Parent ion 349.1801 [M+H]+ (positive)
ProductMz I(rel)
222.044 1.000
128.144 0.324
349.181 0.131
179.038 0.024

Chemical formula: C18H25ClN4O. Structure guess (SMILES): CC1CCN(C(=O)NCc2nc3cccc(Cl)c3n2C)CC1(C)C. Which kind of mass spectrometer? Bruker timsTOF Pro 2. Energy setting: 20 eV. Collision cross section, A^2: 187.6.
